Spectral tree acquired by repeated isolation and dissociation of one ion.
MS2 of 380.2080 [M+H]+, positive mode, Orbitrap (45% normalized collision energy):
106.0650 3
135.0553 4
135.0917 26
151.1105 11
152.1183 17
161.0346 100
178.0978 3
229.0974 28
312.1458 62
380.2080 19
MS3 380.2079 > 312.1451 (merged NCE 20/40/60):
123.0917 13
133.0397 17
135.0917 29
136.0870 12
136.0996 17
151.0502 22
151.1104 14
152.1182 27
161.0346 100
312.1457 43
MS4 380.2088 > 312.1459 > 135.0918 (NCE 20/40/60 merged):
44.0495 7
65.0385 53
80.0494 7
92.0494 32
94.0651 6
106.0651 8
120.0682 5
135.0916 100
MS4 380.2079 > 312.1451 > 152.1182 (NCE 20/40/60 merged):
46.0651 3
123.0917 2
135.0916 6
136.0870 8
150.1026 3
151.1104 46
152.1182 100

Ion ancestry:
C21H26N5O2+ -(C5H8)-> C16H18N5O2+ -(C8H7N3O2)-> C8H11N2+
C21H26N5O2+ -(C5H8)-> C16H18N5O2+ -(C8H4N2O2)-> C8H14N3+
1. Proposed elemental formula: C21H25N5O2
2. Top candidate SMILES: CN(C)c1cc(CNC(=O)c2ccc3c(c2)[nH]c(=O)n3C2CCCC2)ccn1
